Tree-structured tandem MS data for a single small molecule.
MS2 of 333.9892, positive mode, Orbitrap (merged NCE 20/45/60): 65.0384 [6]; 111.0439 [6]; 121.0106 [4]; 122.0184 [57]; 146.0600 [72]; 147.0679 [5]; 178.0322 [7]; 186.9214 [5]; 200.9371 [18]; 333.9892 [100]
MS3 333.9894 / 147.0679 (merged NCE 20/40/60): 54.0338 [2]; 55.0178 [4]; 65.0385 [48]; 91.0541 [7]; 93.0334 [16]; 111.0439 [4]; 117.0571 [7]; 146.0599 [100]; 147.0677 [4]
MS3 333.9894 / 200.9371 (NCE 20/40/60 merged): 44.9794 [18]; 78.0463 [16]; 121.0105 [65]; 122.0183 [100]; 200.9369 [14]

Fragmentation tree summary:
C15H13BrNOS+, minus C6H4BrS gives C9H9NO+
C15H13BrNOS+, minus C8H7NO gives C7H6BrS+
Ion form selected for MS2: [M+H]+. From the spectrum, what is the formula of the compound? C15H12BrNOS. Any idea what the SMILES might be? c1(Br)ccc(SCCc2nc3ccccc3o2)cc1.
